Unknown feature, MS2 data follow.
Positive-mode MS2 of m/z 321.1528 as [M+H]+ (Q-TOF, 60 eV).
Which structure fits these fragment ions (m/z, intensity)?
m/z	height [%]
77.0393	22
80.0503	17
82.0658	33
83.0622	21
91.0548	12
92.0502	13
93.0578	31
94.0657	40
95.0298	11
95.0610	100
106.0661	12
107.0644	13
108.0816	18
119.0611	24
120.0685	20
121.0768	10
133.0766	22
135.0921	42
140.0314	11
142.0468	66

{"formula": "C16H18F2N4O", "smiles": "Cn1nccc1C1CCCN1CC(=O)Nc1ccc(F)cc1F", "name": "N-(2,4-difluorophenyl)-2-[2-(1-methyl-1H-pyrazol-5-yl)pyrrolidin-1-yl]acetamide"}
